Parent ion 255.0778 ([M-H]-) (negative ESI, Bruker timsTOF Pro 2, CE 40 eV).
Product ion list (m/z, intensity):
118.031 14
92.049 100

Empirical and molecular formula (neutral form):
C14H12N2O3
Resolved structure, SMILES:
O=C(Cc1cccnc1)Nc1ccc(C(=O)O)cc1
